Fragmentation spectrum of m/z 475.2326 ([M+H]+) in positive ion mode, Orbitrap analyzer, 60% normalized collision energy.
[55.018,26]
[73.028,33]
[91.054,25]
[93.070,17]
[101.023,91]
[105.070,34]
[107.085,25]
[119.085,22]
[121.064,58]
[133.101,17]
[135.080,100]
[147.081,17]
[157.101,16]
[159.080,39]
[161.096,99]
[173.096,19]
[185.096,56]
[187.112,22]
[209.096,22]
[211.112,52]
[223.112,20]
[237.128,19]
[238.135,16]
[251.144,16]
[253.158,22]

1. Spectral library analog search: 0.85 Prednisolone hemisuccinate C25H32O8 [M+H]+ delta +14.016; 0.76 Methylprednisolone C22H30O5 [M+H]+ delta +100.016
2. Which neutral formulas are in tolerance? C26H34O8 (-0.1 ppm), C26H38Cl2F2O (-3.1 ppm), C23H40ClN2O2PS (+3.5 ppm), C19H39O11P (+4.9 ppm), C20H36F2O10 (-4.9 ppm); 98 CHNOPSFCl formulas within 5 ppm
3. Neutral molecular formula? C26H34O8
4. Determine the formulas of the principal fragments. 185.096 C13H13O+; 161.096 C11H13O+; 135.080 C9H11O+; 121.064 C8H9O+; 101.023 C4H5O3+
5. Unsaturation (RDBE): 10
6. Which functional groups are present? carboxylic acid, ester, ketone, alcohol, steroid-type tetracycle
7. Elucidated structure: CC1CC2C(C(O)CC3(C)C2CCC3(O)C(=O)COC(=O)CCC(=O)O)C2(C)C=CC(=O)C=C12
8. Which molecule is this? Methylprednisolone hemisuccinate
